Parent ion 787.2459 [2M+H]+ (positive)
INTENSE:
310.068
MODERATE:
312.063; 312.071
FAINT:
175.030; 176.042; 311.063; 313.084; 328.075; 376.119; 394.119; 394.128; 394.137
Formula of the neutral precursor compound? C18H23N3O3S2. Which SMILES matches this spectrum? CCCCC(=O)Nc1nc(-c2ccc(S(=O)(=O)N3CCCC3)cc2)cs1. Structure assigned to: N-{4-[4-(pyrrolidine-1-sulfonyl)phenyl]-1,3-thiazol-2-yl}pentanamide. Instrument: Bruker timsTOF Pro 2. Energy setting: 60 eV. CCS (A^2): 278.1.
